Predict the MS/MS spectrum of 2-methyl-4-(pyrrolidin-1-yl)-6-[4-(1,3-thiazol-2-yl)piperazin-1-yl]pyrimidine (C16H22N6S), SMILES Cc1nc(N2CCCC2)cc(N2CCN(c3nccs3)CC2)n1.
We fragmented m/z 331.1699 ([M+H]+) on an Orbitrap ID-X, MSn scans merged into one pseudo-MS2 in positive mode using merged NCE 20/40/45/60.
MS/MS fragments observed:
large (30-100%): [205.1448 331.1699]
medium (5-30%): [121.0760 127.0324 135.0915 153.0480 164.1182 231.1605]
